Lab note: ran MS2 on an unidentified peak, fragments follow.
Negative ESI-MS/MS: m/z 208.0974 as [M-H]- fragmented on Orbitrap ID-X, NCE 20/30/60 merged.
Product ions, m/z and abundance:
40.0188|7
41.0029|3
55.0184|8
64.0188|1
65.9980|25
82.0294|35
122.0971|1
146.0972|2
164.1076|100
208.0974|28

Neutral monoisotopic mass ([M-H]-): 208.0974 + 1.0073 = 209.1047 Da
There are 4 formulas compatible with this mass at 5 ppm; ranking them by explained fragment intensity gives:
C11H15NO3 -2.5 ppm, 100%
C5H16N5O2P +2.5 ppm, 84%
C6H16ClN5O +1.6 ppm, 10%
C9H17F2NS -1.4 ppm, 5%
Alternative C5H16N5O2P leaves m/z 146.0972 unexplained; C11H15NO3 annotates it as C10H12N-.
C11H15NO3 was retained as the molecular formula: -2.5 ppm, RDBE 5, best fragment agreement.
Diagnostic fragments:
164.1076 C10H14NO-, loss of carbon dioxide (CO2)
82.0294 C4H4NO-, loss of C7H10O2
65.9980 C3NO-, loss of C8H14O2
Parts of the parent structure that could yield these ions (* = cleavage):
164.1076 *c1c(C2CCCCC2)noc1C
82.0294 *c1noc(C)c1*
Formula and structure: C11H15NO3; Cc1onc(C2CCCCC2)c1C(=O)O
